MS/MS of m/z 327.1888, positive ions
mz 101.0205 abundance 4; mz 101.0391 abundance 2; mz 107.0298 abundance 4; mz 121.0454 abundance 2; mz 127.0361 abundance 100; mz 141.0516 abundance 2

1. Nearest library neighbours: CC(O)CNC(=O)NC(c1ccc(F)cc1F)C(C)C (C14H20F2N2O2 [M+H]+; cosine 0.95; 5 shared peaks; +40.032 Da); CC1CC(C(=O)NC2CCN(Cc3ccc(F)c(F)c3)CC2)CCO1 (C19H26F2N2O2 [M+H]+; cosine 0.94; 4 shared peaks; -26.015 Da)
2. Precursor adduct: [M+H]+
3. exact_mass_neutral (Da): 326.1806
4. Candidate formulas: C17H24F2N2O2 (+2.9 ppm), C9H23FN8O4 (-3.4 ppm), C22H24F2 (-9.5 ppm); 30 CHNOPSFCl formulas within 10 ppm
5. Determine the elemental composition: C17H24F2N2O2
6. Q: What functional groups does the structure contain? alcohol; urea; benzene ring; aryl fluoride
7. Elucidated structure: CC(C)C(NC(=O)N1CC(C(C)(C)O)C1)c1ccc(F)cc1F
8. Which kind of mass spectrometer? Bruker timsTOF Pro 2
9. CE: 60 eV
10. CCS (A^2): 178.8
